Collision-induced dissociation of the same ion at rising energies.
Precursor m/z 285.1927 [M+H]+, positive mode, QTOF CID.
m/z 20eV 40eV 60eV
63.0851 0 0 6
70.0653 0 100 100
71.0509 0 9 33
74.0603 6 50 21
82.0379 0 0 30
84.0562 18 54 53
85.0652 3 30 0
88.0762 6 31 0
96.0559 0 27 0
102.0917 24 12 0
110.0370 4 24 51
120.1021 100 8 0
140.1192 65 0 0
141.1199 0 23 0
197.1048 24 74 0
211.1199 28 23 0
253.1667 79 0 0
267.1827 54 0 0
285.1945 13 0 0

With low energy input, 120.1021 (C5H14NO2+) is the prominent product ion; with high energy input, 70.0653 (C4H8N+) is.
Major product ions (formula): 267.1827 C13H23N4O2+; 253.1667 C12H21N4O2+; 211.1199 C9H15N4O2+; 197.1048 C8H13N4O2+; 140.1192 C7H14N3+; 120.1021 C5H14NO2+; 102.0917 C5H12NO+; 88.0762 C4H10NO+. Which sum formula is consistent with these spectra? C13H24N4O3. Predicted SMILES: COCCC(CO)NC(=O)Nc1cnn(C(C)(C)C)c1.
